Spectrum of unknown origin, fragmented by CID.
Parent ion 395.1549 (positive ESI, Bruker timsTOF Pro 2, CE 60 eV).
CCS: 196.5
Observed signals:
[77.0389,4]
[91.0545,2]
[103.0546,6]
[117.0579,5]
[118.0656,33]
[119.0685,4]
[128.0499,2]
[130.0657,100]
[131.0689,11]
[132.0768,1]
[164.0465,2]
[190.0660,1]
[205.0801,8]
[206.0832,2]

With [M+H]+ as the ion type, we get M = 395.1549 - 1.0073 = 394.1476.
Taking C21H22N4O2S from the 142 candidates at 10 ppm (+3.2 ppm error, RDBE 13).
Product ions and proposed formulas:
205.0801 C11H13N2S+, loss of C10H10N2O2
130.0657 C9H8N+, loss of C12H15N3O2S
118.0656 C8H8N+, loss of C13H15N3O2S
117.0579 C8H7N+, loss of C13H16N3O2S
103.0546 C8H7+, loss of C13H16N4O2S
Final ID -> N#Cc1c(NC(=O)CN2c3ccccc3CC2C(N)=O)sc2c1CCCCC2 | C21H22N4O2S
The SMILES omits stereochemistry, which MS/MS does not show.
